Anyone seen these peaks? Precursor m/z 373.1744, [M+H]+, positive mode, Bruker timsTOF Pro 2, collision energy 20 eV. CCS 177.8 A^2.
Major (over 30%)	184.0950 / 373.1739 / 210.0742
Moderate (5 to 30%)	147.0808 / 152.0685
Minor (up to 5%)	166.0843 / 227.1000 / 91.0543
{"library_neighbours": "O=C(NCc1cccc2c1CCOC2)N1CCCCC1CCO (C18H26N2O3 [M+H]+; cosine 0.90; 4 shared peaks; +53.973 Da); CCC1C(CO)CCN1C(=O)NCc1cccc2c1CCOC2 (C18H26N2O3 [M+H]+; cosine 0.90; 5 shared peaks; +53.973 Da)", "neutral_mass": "372.1661", "formula": "C18H23F3N2O3", "fragments": "210.0742 C8H11F3NO2+; 184.0950 C7H13F3NO+; 152.0685 C6H9F3N+; 147.0808 C10H11O+", "smiles": "COC1(C(F)(F)F)CCN(C(=O)NC(C)C2COc3ccccc32)CC1"}
